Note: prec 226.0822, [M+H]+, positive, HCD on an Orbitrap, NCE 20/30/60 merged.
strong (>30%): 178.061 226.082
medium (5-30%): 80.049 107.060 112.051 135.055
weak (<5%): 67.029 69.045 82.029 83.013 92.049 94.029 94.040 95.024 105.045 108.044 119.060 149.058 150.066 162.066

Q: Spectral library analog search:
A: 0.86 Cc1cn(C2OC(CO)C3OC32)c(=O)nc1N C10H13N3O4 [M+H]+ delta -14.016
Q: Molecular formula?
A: C9H11N3O4
Q: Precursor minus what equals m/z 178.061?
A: CH4O2
Q: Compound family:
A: Organic oxygen compounds > Organooxygen compounds > Ethers
Q: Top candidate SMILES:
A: N=c1ccn2c(n1)OC1C(O)C(CO)OC12
